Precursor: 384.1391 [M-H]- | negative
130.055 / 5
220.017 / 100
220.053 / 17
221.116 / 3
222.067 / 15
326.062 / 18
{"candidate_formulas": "C20H23N3O3S (+0.9 ppm), C12H27N5O5S2 (+2.6 ppm), C13H20FN9O2S (+4.9 ppm), C20H26ClF2NS (+5.5 ppm); 102 CHNOPSFCl formulas within 10 ppm", "formula": "C20H23N3O3S", "fragments": "326.062 C16H12N3O3S-, 220.017 C9H6N3O2S-, 130.055 C8H6N2-", "rdbe": "11", "smiles": "CC(C)COc1ccc(CNc2ncnc3ccc(S(C)(=O)=O)cc23)cc1", "name": "6-methanesulfonyl-N-{[4-(2-methylpropoxy)phenyl]methyl}quinazolin-4-amine", "instrument": "Bruker timsTOF Pro 2", "collision_energy": "60 eV", "ccs": "211.6"}
